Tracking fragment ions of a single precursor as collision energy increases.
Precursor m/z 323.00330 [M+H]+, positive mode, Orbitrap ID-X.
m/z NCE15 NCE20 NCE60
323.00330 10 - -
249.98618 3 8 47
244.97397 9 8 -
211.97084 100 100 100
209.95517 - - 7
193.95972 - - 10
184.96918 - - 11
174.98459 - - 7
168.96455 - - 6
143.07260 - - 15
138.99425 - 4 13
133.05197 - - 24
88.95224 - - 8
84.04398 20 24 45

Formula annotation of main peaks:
249.98618 C11H9BrNO+, 211.97084 C8H7BrNO+, 143.07260 C10H9N+, 133.05197 C8H7NO+, 84.04398 C4H6NO+
Chemical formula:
C13H11BrN2O3
Tentative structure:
O=C1CCC(N2Cc3c(Br)cccc3C2=O)C(=O)N1
What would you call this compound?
3-(4-Bromo-1-oxoisoindolin-2-yl)piperidine-2,6-dione
